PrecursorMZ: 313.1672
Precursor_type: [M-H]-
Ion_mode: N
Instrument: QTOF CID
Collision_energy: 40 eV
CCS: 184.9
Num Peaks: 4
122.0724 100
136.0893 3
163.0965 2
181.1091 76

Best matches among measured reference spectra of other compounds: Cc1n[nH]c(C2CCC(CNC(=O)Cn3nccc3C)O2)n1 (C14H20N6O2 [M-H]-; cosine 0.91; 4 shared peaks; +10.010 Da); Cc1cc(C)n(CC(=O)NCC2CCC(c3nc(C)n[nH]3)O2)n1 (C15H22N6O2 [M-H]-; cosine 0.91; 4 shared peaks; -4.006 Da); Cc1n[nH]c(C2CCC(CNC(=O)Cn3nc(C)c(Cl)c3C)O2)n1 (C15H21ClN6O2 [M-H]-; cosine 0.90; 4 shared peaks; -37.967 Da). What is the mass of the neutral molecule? 314.1743. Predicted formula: C17H22N4O2. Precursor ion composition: C17H21N4O2-. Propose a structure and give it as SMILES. Cc1n[nH]c(C2CCC(CNC(=O)Cc3ccccc3C)O2)n1. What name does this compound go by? N-{[(2R,5S)-5-(3-methyl-1H-1,2,4-triazol-5-yl)oxolan-2-yl]methyl}-2-(2-methylphenyl)acetamide.
